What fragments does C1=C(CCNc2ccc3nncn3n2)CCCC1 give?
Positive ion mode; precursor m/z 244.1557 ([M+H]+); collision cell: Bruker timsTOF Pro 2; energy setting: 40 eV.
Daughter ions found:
strong (>30%): 121.052 [C5H5N4+] 148.063 [C6H6N5+]
medium (5-30%): 136.063 [C5H6N5+] 244.157 [C13H18N5+]
weak (<5%): 81.071 [C6H9+] 94.041 120.044 [C5H4N4+] 216.125 [C11H14N5+]
Collision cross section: 162.7
